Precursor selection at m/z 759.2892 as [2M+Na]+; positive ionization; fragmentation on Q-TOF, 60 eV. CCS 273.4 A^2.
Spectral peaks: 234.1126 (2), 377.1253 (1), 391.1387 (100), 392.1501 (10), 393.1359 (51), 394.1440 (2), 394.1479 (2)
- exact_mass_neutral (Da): 368.1503
- Calculated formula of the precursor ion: C36H50Cl2N4NaO8+
- Elemental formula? C18H25ClN2O4
- Please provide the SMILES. CCOC(=O)C1CCN(C(=O)C(C)Nc2cc(Cl)ccc2OC)CC1
